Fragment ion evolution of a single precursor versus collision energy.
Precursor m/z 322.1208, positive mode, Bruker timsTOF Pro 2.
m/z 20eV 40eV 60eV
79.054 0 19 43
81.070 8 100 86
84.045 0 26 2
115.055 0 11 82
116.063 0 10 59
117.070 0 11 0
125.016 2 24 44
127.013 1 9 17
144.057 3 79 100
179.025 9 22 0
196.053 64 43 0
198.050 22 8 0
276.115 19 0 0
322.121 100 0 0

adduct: [M+H]+
formula: C17H20ClNO3
smiles: c1ccc(Cl)c(C2CC2C(=O)NC2CCC(C(=O)O)CC2)c1
